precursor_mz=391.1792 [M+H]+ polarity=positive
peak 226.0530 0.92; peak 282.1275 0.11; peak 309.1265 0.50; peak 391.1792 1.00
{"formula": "C19H26N4O3S", "smiles": "C1CCC(c2ccnn2C)N(C(=O)c2cc(S(=O)(=O)NCC)ccc2C)C1", "instrument": "Orbitrap ID-X", "collision_energy": "NCE 20"}
